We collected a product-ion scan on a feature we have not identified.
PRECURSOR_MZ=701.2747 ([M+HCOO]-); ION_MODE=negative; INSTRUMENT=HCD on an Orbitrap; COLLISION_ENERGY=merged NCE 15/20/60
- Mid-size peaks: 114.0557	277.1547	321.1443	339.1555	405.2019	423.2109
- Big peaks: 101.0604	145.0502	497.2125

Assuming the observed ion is [M+HCOO]-, M is 701.2747 - 44.9982 = 656.2765 Da.
Mass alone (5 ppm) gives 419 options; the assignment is C30H44N2O14, error -4.2 ppm, RDBE 10.
Consistent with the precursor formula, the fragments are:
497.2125 C23H33N2O10-, loss of C8H12O6
405.2019 C21H29N2O6-, loss of C10H16O10
321.1443 C16H21N2O5-, loss of C15H24O11
277.1547 C15H21N2O3-, loss of C16H24O13
145.0502 C6H9O4-, loss of C25H36N2O12
114.0557 C5H8NO2-, loss of C26H37NO14
101.0604 C5H9O2-, loss of C26H36N2O14
Identification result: amyloid P-IN-1 (C30H44N2O14) with SMILES O=C(OCOC(=O)C1CCCN1C(=O)CCCCC(=O)N1CCCC1C(=O)OCOC(=O)OC1CCOCC1)OC1CCOCC1.
Spatial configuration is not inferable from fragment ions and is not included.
